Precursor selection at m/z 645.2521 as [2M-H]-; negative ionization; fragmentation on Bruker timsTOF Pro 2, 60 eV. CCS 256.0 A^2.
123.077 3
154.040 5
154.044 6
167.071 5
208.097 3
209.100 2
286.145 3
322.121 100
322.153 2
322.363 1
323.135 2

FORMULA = C17H22ClNO3
PRECURSOR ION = C34H43Cl2N2O6-
FRAGMENTS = 322.121 C17H21ClNO3-; 167.071 C9H11O3-; 154.044 C8H9ClN-
SMILES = Cc1ccc(N(C)C(=O)CC2CCC(C(=O)O)CC2)cc1Cl
NAME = 4-{[(3-chloro-4-methylphenyl)(methyl)carbamoyl]methyl}cyclohexane-1-carboxylic acid
